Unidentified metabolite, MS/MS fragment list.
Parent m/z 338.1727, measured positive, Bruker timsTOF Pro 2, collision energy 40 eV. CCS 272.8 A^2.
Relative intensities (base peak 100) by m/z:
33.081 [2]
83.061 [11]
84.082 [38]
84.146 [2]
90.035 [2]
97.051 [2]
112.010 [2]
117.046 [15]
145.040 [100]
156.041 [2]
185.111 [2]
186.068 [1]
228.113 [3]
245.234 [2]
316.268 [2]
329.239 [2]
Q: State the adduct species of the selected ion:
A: [M+H]+
Q: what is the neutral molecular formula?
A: C17H19N7O
Q: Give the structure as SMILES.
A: Cc1nccn1C1CCCN(C(=O)c2ccccc2-n2cnnn2)C1
